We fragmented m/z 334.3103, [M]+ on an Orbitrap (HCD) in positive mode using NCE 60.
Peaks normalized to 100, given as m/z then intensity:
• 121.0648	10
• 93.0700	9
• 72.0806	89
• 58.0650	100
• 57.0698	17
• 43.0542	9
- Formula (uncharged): C22H40NO+
- Which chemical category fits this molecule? Benzenoids > Phenol ethers
- Which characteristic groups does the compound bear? quaternary ammonium, benzene ring, long alkyl chain
- Enter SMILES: CCCCCCCCCCCC[N+](C)(C)CCOc1ccccc1
- So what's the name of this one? Domiphen
